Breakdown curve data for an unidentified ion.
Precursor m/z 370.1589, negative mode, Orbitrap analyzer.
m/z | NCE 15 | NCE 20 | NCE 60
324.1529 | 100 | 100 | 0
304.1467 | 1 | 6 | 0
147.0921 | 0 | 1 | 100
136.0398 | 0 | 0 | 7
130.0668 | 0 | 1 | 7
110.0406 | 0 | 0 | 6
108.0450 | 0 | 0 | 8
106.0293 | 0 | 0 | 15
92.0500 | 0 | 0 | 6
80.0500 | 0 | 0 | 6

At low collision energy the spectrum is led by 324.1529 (C16H20F2N3O2-); at high energy, 147.0921 (C9H11N2-) takes over.
adduct	[M+HCOO]-
fragments	324.1529 C16H20F2N3O2-, 147.0921 C9H11N2-
formula	C16H21F2N3O2
smiles	c1nc2c(cc1NC(=O)N1CCC(F)(F)C(CO)C1)CCCC2
